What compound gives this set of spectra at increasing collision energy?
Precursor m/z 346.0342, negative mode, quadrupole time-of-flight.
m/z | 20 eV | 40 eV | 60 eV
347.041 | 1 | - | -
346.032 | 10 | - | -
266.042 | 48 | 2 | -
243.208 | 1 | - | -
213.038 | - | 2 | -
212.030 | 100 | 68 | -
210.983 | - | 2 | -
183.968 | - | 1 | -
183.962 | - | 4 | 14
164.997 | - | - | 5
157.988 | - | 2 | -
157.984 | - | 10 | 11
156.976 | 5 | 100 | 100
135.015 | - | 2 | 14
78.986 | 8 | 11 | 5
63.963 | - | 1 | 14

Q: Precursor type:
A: [M-H]-
Q: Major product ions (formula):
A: 266.042 C13H13ClNOS-, 212.030 C10H11ClNS-, 183.962 C7H3ClNOS-, 157.984 C6H5ClNS-, 135.015 C7H5NS-, 78.986 CH3O2S-, 63.963 O2S-
Q: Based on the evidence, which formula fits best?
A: C14H18ClNO3S2
Q: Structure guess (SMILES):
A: CC1CCN(C(=O)CCS(C)(=O)=O)c2cc(Cl)ccc2S1
